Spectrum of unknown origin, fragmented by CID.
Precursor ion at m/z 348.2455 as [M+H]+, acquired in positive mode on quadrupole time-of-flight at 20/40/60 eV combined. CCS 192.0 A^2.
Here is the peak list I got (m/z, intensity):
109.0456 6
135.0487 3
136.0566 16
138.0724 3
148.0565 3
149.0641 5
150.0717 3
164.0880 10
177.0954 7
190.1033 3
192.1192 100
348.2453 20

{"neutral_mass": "347.2373", "precursor_ion": "C20H31FN3O+", "fragments": "192.1192 C12H15FN+, 190.1033 C12H13FN+, 177.0954 C11H12FN+, 164.0880 C10H11FN+, 150.0717 C9H9FN+, 149.0641 C9H8FN+, 136.0566 C8H7FN+, 109.0456 C7H6F+", "diagnostic_ions": "109.0456 = fluorobenzyl", "formula": "C20H30FN3O", "rdbe": "7", "groups": "amide, secondary amine, aniline nitrogen, benzene ring, piperidine, aryl fluoride", "smiles": "C1CC(NC2CCC(NC(C)=O)CC2)CN(c2ccc(F)cc2C)C1", "name": "N-(4-{[1-(4-fluoro-2-methylphenyl)piperidin-3-yl]amino}cyclohexyl)acetamide"}
